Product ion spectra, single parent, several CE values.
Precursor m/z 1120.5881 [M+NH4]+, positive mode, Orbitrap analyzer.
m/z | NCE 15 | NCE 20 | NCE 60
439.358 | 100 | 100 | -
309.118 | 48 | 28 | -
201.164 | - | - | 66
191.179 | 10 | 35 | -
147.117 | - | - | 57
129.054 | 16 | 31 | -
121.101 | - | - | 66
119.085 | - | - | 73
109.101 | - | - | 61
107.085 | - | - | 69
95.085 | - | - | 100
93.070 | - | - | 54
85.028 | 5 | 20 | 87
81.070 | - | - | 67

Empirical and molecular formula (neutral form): C54H86O23. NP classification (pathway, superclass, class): Terpenoids; Triterpenoids; Oleanane triterpenoids. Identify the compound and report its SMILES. CC1OC(OC2C(C(=O)O)OC(OC3CCC4(C)C(CCC5(C)C4CC=C4C6CC(C)(C)CCC6(C(=O)OC6OC(CO)C(O)C(O)C6O)CCC45C)C3(C)C)C(OC3OC(CO)C(O)C(O)C3O)C2O)C(O)C(O)C1O. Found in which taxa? Schefflera arboricola.
